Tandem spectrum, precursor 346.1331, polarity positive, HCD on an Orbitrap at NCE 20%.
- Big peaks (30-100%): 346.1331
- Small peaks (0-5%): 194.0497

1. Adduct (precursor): [M+H]+
2. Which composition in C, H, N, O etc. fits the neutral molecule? C16H19N5O2S
3. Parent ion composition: C16H20N5O2S+
4. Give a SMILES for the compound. Cc1ccc(OCCn2c(SCCO)nc3c(N)ncnc32)cc1
